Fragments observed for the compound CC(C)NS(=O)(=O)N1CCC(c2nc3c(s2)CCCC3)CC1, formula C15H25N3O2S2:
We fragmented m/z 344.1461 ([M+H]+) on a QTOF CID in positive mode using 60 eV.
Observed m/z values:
high at m/z 140.0531 [C7H10NS+] 166.0688 [C9H12NS+] 167.0645 [C8H11N2S+] 82.0655 [C5H8N+].
mid at m/z 192.0842 [C11H14NS+] 193.0812 180.0844 [C10H14NS+] 79.0548 178.0686 [C10H12NS+] 112.0220 [C5H6NS+] 138.0377 [C7H8NS+] 164.0534 [C9H10NS+].
